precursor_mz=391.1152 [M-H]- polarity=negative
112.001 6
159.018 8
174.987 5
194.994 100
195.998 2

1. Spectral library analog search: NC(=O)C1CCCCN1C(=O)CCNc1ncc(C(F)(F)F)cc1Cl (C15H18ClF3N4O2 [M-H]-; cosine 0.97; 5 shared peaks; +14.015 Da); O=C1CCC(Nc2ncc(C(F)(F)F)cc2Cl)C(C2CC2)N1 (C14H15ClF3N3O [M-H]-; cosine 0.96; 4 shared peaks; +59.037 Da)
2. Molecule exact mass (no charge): 392.1227
3. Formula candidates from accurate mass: C14H17ClN10O2 (+0.1 ppm), C15H20F3N4O3P (-0.1 ppm), C16H20ClF3N4O2 (-0.5 ppm), C17H15F3N6O2 (+4.1 ppm); 161 CHNOPSFCl formulas within 10 ppm
4. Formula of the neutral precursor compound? C16H20ClF3N4O2
5. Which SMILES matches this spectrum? CNC(=O)C1CCCCN1C(=O)CCNc1ncc(C(F)(F)F)cc1Cl
6. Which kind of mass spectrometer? Bruker timsTOF Pro 2
7. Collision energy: stepped 20/40/60 eV
8. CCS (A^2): 196.6
